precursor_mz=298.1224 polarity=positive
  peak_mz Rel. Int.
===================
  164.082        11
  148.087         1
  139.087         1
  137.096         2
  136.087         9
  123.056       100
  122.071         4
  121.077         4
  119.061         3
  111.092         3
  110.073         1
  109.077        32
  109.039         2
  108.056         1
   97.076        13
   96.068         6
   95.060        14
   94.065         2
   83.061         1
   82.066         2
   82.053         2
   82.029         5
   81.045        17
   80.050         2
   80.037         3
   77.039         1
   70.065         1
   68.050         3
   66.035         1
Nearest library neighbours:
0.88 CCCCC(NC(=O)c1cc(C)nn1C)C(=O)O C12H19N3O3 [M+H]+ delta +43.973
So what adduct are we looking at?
[M+H]+
Monoisotopic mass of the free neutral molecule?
297.1147
Molecular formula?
C13H19N3O3S
PRECURSOR_FORMULA:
C13H20N3O3S+
Molecular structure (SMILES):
C=CCN(C(=O)c1cc(C)nn1C)C1CCS(=O)(=O)C1
MS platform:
Bruker timsTOF Pro 2
Energy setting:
60 eV
CCS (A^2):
168.7
